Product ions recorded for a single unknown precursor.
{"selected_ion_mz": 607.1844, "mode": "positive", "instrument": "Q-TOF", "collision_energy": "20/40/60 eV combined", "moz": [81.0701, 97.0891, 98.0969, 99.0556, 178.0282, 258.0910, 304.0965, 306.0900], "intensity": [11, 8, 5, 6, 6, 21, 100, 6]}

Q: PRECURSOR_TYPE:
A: [2M+H]+
Q: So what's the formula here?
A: C11H17N3O5S
Q: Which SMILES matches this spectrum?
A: Cc1onc(N)c1S(=O)(=O)N1C(C(=O)O)CCC1(C)C
